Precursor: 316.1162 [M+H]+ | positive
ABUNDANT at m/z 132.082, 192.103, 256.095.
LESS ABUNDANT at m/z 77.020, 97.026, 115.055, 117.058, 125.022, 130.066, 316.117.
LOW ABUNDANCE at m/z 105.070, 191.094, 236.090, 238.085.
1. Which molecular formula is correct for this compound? C15H16F3NO3
2. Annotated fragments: 256.095 C13H13F3NO+; 238.085 C13H11F3N+; 130.066 C6H9FNO+; 125.022 C4H4F3O+; 117.058 C5H8FNO+; 115.055 C9H7+; 97.026 C3H4F3+; 77.020 C3H3F2+
3. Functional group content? ester; amide; methoxy; benzene ring; trifluoromethyl
4. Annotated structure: COC(=O)C1CCN(C(=O)CCC(F)(F)F)c2ccccc21
5. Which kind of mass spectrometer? Bruker timsTOF Pro 2
6. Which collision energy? stepped 20/40/60 eV
7. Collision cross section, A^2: 162.1
